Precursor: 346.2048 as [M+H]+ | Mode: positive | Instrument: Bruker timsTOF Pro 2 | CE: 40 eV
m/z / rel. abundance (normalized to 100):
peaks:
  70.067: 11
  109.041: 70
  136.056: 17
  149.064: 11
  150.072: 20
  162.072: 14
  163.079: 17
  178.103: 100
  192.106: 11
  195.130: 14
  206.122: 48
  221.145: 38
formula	C18H24FN5O
smiles	Cc1[nH]ncc1C(=O)NC(C)c1cc(F)ccc1N1CCN(C)CC1
name	N-{1-[5-fluoro-2-(4-methylpiperazin-1-yl)phenyl]ethyl}-5-methyl-1H-pyrazole-4-carboxamide
